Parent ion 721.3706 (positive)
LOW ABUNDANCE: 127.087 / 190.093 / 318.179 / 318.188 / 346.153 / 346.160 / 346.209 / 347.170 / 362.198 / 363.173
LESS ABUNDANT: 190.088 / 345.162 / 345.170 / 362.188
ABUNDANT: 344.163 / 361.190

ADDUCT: [2M+H]+
FORMULA: C15H28N4O4S
SMILES: C(C)CCC(C(=O)N1CCC(NC(N)=O)CC1)N1CCCS1(=O)=O
INSTRUMENT: Bruker timsTOF Pro 2
COLLISION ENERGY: 40 eV
CCS: 272.7
